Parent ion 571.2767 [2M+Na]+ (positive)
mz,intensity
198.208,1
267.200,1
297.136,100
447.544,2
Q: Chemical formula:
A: C14H18N4O2
Q: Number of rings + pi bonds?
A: 8
Q: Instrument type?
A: Bruker timsTOF Pro 2
Q: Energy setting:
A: stepped 20/40 eV
Q: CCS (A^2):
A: 226.1
